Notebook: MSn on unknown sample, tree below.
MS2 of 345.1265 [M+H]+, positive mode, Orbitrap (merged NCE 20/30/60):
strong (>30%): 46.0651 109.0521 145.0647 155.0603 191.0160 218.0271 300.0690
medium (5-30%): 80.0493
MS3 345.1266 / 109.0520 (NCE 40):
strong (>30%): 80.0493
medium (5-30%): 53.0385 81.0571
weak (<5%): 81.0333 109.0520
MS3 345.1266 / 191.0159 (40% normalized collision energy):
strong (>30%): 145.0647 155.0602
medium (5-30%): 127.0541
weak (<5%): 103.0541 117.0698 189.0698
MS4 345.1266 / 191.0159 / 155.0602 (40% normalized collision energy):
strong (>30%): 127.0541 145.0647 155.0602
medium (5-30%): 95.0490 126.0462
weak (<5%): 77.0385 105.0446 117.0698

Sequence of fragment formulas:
C18H21N2O3S+, minus C12H14NO2S gives C6H7NO+
C18H21N2O3S+, minus C8H14N2O gives C10H7O2S+
Formula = C18H20N2O3S
Smiles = CN(C)C(CNS(=O)(=O)c1ccc2ccccc2c1)c1ccco1
